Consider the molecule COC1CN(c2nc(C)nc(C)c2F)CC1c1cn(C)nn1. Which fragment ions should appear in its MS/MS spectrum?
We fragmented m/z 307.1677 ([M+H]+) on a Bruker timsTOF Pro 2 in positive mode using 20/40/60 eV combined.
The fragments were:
Dominant, above 30% of base peak at m/z 194.1095; 307.1687.
Intermediate, 5-30% at m/z 126.0594; 154.0781; 166.0782; 186.0919; 191.0736; 213.1134; 227.1298.
Minor, below 5% at m/z 125.0517; 142.0776; 178.0786; 185.0844; 187.0978; 233.1201; 259.1565.
CCS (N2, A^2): 172.1
